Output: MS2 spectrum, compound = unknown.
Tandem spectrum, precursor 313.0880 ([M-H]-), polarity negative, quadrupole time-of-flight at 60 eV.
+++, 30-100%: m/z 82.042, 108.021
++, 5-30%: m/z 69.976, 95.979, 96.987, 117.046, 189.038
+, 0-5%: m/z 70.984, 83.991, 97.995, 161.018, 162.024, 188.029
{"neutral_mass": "314.0950", "precursor_ion": "C14H13N6OS-", "fragments": "108.021 C4H2N3O-, 82.042 C3H4N3-", "formula": "C14H14N6OS", "rdbe": "11", "groups": "urea, thioether, benzene ring, pyrazole", "smiles": "CSc1cnn(-c2ccccc2)c1NC(=O)Nc1cc[nH]n1"}
